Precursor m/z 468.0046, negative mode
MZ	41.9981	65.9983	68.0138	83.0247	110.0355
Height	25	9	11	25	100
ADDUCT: [M+HCOO]-
NEUTRAL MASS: 423.0057
FORMULA: C17H12Cl3N5O2
FRAGMENTS: 110.0355 C4H4N3O-; 41.9981 CNO-
DIAGNOSTIC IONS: 41.9981 = cyanate
NAME: Carboxyamidotriazole
SMILES: NC(=O)c1nnn(Cc2cc(Cl)c(C(=O)c3ccc(Cl)cc3)c(Cl)c2)c1N
INSTRUMENT: Orbitrap ID-X
COLLISION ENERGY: 60% (normalized)
